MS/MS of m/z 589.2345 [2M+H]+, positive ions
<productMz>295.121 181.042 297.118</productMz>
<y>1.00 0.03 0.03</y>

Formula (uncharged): C15H19ClN2O2. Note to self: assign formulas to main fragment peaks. 295.121 C15H20ClN2O2+, 181.042 C10H10ClO+. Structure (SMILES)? CC(C)c1ccc(C(=O)NC2CCC(=O)NC2)cc1Cl. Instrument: Bruker timsTOF Pro 2. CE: 20 eV. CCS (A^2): 232.7.
